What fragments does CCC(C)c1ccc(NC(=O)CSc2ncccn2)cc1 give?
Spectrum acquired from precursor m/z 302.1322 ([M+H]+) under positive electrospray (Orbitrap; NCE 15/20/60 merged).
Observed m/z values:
62.018;3% 84.985;2% 98.006;10% 113.017;4%[C4H5N2S+] 125.017;71%[C5H5N2S+] 153.012;100%[C6H5N2OS+] 302.132;3%[C16H20N3OS+]
